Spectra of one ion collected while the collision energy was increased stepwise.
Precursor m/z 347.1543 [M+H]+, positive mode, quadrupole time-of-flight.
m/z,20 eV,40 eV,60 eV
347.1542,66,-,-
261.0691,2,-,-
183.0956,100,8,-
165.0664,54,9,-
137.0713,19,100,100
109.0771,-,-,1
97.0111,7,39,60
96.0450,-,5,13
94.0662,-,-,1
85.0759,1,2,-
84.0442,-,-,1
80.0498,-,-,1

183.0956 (C9H15N2S+) dominates at low energy and 137.0713 (C7H9N2O+) at high energy.
fragments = 183.0956 C9H15N2S+; 165.0664 C8H9N2O2+; 137.0713 C7H9N2O+; 97.0111 C5H5S+; 96.0450 C5H6NO+
formula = C17H22N4O2S
smiles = Cc1nc(C)c(CC(=O)N2CCN(Cc3ccsc3)CC2)c(=O)[nH]1
